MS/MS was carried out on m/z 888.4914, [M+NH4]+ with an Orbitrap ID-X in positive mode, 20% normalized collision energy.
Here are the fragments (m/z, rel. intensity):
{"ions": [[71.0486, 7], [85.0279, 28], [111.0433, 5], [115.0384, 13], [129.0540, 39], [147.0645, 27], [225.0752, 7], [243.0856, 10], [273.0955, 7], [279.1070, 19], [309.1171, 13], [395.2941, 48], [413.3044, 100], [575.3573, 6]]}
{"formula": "C44H70O17", "class": "Lipids and lipid-like molecules > Steroids and steroid derivatives", "smiles": "CC1CCC2(OC1)OC1CC3C4CC=C5CC(OC6OC(CO)C(OC7OC(CO)C(O)C7O)C(O)C6OC6OC(C)C(O)C(O)C6O)CCC5(C)C4CCC3(C)C1(O)C2C", "name": "PolyphyllinH"}
